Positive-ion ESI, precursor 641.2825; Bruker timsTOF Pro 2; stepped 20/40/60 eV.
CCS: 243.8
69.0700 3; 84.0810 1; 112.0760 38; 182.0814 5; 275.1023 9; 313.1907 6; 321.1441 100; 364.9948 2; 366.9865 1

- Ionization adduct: [2M+H]+
- Give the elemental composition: C16H20N2O5
- Compound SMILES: CCOC(=O)c1cc(NC(=O)C2CCCCC(=O)N2)ccc1O
